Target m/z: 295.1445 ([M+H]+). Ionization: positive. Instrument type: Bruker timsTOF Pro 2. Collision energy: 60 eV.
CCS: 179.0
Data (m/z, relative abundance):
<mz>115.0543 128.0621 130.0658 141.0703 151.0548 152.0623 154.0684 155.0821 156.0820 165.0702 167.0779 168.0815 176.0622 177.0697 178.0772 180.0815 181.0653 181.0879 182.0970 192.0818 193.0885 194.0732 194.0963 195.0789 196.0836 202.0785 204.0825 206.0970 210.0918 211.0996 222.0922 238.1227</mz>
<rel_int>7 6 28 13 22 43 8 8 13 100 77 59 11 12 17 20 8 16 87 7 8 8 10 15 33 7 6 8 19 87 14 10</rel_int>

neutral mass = 294.1368
precursor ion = C18H19N2O2+
fragments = 211.0996 C14H13NO+; 182.0970 C13H12N+; 165.0702 C13H9+
formula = C18H18N2O2
rdbe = 11
groups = lactam; aniline nitrogen; benzene ring
smiles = O=C1NCCC1Nc1cccc(-c2ccc3c(c2)CCO3)c1
